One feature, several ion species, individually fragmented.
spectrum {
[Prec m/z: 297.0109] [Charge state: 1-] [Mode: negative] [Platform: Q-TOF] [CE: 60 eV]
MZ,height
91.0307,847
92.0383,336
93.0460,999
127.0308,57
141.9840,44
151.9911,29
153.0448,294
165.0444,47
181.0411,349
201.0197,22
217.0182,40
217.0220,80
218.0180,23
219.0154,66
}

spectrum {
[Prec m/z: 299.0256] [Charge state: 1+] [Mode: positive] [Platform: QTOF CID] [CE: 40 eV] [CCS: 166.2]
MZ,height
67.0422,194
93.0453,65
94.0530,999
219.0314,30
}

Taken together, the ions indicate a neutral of 298.0182 from 297.0109 as [M-H]-, 298.0183 from 299.0256 as [M+H]+.
What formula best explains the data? C12H11ClN2O3S. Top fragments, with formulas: from the [M+H]+ precursor, 94.0530 C5H6N2+, 93.0453 C5H5N2+. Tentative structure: COc1ccc(Cl)cc1S(=O)(=O)Nc1cccnc1.
